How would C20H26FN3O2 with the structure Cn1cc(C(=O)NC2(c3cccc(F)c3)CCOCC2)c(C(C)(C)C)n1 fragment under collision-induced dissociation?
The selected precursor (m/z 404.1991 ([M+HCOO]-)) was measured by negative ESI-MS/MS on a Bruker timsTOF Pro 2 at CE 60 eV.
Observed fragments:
tall (30-100%): 95.0304 [C6H4F-]	232.1453 [C13H18N3O-]
medium (5-30%): 95.0336	122.0473	137.1065 [C8H13N2-]	137.1107	162.0346	179.1195	217.1200	217.1238	220.0746	220.0775 [C12H11FNO2-]	221.0781	233.1535	298.1373 [C17H17FN3O-]	358.1951 [C20H25FN3O2-]
Ion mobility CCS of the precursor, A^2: 199.3
